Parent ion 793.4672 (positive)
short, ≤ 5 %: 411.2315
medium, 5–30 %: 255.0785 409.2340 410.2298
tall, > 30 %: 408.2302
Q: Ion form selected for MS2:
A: [2M+Na]+
Q: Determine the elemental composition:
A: C19H35N3O3S
Q: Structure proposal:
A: N1(S(=O)(=O)CC)CCC(CNC(=O)N2CC3(CCCC3)C2C(C)C)CC1
Q: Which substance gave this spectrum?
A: N-{[1-(ethanesulfonyl)piperidin-4-yl]methyl}-1-(propan-2-yl)-2-azaspiro[3.4]octane-2-carboxamide
Q: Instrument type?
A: Bruker timsTOF Pro 2
Q: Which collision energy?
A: 60 eV
Q: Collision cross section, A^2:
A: 279.5
